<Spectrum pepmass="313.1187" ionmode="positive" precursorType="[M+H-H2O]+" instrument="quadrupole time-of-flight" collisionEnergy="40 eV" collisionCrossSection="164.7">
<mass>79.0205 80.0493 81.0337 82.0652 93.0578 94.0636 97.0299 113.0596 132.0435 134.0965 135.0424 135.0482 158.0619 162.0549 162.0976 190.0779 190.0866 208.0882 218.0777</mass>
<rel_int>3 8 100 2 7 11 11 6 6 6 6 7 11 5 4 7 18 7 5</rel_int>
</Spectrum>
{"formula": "C17H18N2O5", "smiles": "O=C(O)C1CCCN(C(=O)c2ccc(Cn3ccccc3=O)o2)C1"}
